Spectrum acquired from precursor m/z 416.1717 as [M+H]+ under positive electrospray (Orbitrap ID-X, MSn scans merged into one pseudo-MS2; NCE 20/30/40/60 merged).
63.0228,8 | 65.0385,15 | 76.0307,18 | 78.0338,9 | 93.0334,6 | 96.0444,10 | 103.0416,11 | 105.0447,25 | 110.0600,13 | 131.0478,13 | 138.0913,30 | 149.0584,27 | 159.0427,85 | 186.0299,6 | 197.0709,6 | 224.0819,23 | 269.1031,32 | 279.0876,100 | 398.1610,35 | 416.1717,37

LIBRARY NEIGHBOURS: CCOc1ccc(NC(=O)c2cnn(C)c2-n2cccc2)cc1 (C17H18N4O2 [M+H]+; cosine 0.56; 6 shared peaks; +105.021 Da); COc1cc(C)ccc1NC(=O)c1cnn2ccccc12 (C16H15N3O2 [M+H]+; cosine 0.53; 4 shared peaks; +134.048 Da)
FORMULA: C23H21N5O3
FRAGMENTS: 398.1610 C23H20N5O2+; 279.0876 C15H11N4O2+; 269.1031 C14H13N4O2+; 159.0427 C8H5N3O+; 138.0913 C8H12NO+; 131.0478 C7H5N3+; 76.0307 C6H4+; 65.0385 C5H5+
NEUTRAL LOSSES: H2O (water) to 398.1610
SMILES: CCOc1ccc(NC(=O)Cc2nnc3ccc(C(=O)Nc4ccccc4)cn23)cc1
NAME: 3-{[(4-ETHOXYPHENYL)CARBAMOYL]METHYL}-N-PHENYL-[1,2,4]TRIAZOLO[4,3-A]PYRIDINE-6-CARBOXAMIDE
